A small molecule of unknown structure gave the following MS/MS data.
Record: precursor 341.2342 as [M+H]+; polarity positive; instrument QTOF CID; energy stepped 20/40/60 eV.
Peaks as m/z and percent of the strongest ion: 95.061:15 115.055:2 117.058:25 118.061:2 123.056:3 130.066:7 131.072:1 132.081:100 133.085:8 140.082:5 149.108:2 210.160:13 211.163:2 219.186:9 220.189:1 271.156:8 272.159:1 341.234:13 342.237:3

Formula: C20H28N4O
Smiles: CCC(CC)N(C(=O)Cc1cnn(C)c1)C1CCCc2cccnc21
